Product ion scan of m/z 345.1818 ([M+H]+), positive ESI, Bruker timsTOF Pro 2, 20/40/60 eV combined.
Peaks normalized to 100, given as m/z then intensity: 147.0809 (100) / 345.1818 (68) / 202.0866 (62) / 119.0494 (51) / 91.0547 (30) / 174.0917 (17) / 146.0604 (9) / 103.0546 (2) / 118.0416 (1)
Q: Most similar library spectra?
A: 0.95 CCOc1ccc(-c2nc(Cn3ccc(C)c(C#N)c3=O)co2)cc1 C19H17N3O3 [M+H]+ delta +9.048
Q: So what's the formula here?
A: C19H24N2O4
Q: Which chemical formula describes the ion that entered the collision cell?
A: C19H25N2O4+
Q: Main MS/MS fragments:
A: 202.0866 C12H12NO2+; 119.0494 C8H7O+; 91.0547 C7H7+
Q: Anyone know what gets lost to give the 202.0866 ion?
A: C7H13NO2
Q: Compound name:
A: rac-4-{[(4aR,8aR)-octahydropyrano[3,4-b][1,4]oxazin-1-yl]methyl}-2-(4-ethoxyphenyl)-1,3-oxazole
Q: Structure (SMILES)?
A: CCOc1ccc(-c2nc(CN3CCOC4COCCC43)co2)cc1
